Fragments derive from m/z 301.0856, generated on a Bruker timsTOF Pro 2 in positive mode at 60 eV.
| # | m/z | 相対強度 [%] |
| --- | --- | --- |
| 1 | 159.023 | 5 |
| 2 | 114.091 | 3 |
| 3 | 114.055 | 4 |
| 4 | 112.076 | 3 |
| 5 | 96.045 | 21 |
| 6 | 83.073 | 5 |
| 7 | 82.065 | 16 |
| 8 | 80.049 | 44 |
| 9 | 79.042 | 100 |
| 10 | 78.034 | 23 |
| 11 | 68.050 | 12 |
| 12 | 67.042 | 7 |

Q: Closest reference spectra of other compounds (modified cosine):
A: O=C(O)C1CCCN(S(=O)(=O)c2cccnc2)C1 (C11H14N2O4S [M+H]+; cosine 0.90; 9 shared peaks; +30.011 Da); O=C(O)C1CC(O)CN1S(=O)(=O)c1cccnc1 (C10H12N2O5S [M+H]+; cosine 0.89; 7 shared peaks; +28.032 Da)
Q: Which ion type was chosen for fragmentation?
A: [M+H]+
Q: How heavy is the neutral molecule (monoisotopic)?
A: 300.0780
Q: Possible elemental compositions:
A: C12H16N2O5S (+1.1 ppm), C10H18FO7P (+3.0 ppm), C14H17ClO5 (+6.2 ppm), C10H13FN6O2S (-7.2 ppm), C12H17ClN4OS (-9.5 ppm); 59 CHNOPSFCl formulas within 10 ppm
Q: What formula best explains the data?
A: C12H16N2O5S
Q: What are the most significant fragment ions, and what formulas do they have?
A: 96.045 C5H6NO+; 83.073 C5H9N+; 82.065 C5H8N+; 80.049 C5H6N+; 79.042 C5H5N+; 78.034 C5H4N+; 68.050 C4H6N+; 67.042 C4H5N+
Q: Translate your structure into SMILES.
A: c1ccncc1S(=O)(=O)N1CCCC1(COC)C(=O)O
